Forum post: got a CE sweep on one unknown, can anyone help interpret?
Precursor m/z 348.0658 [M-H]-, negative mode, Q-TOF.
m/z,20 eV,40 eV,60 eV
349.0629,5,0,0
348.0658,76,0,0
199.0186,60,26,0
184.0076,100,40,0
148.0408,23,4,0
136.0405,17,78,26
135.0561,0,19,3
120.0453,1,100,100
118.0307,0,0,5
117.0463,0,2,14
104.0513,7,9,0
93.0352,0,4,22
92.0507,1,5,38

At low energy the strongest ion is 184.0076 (C7H6NO3S-), but at high energy 120.0453 (C7H6NO-) outgrows it.
Fragments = 184.0076 C7H6NO3S-; 148.0408 C8H6NO2-; 135.0561 C7H7N2O-; 120.0453 C7H6NO-; 117.0463 C7H5N2-; 92.0507 C6H6N-
Formula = C15H15N3O5S
Smiles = NC(=O)c1ccc(S(=O)(=O)NC(Cc2ccncc2)C(=O)O)cc1
Name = 2-(4-carbamoylbenzenesulfonamido)-3-(pyridin-4-yl)propanoic acid
